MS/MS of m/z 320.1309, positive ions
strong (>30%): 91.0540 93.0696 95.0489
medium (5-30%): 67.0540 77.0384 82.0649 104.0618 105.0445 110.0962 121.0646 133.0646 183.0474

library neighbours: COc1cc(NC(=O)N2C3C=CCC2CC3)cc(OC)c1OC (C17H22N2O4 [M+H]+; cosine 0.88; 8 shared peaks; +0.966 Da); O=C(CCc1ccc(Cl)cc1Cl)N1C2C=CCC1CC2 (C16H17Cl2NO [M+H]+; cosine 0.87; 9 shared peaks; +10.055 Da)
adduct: [M+H]+
formula: C17H21NO3S
diagnostic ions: 91.0540 = benzyl/tropylium; 77.0384 = phenyl
smiles: CS(=O)(=O)c1ccc(CCC(=O)N2C3C=CCC2CC3)cc1
instrument: Orbitrap ID-X
collision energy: NCE 60%
